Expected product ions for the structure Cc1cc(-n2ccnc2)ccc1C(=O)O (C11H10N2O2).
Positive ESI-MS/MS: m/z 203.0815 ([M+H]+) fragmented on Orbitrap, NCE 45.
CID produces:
major [above 30% of base peak]: 203.0817 159.0919 118.0652 117.0574
moderate [5-30%]: 185.0713 162.0552 158.0840 157.0762 132.0809 130.0652 105.0699 91.0543 79.0542 42.0339
minor [below 5%]: 156.0684 144.0684 131.0730 115.0544 81.0447 69.0447
